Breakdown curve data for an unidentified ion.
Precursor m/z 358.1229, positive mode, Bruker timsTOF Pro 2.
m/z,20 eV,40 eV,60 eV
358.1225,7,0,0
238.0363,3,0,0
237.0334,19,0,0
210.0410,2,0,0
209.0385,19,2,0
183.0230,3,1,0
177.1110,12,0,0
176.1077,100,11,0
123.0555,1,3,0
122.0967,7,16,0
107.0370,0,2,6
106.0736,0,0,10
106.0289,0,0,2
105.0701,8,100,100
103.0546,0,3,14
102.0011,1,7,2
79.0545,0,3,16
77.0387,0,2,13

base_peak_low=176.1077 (C11H14NO+); base_peak_high=105.0701 (C8H9+)
How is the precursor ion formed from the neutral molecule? [M+H]+
Candidate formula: C18H19N3O3S
Report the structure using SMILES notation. C(Cc1ccccc1)NC(=O)CCSc1nnc(-c2ccoc2C)o1
